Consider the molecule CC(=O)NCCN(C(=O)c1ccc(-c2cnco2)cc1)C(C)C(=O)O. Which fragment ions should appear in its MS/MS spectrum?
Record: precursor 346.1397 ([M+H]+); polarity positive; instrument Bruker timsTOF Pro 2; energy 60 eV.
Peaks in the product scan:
m_z:86.060, int:185; m_z:89.039, int:999; m_z:116.050, int:306; m_z:117.034, int:129; m_z:144.045, int:162; m_z:157.097, int:41; m_z:172.040, int:274
CCS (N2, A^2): 183.3
